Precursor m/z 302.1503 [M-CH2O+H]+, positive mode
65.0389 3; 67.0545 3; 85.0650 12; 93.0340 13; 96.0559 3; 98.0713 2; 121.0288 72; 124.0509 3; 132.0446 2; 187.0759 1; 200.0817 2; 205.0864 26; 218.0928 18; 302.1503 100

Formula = C17H21N3O4
Precursor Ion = C16H20N3O3+
Smiles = Cc1noc(CC2(O)CCCN(C(=O)c3ccoc3C3CC3)C2)n1
Instrument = Bruker timsTOF Pro 2
Collision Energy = 20/40/60 eV combined
Ccs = 186.1
